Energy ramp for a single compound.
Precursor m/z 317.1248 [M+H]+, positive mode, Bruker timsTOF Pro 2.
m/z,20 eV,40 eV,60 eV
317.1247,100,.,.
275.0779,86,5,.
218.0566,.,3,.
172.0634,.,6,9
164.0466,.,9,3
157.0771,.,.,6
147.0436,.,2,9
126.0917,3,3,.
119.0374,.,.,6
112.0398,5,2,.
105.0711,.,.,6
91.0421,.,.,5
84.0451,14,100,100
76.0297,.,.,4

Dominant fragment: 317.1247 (C15H17N4O4+) at low energy, 84.0451 (C4H6NO+) at high energy.
fragments	275.0779 C12H11N4O4+, 84.0451 C4H6NO+
formula	C15H16N4O4
smiles	CC(C)N1CC(c2nc(-c3ccc([N+](=O)[O-])cc3)no2)CC1=O
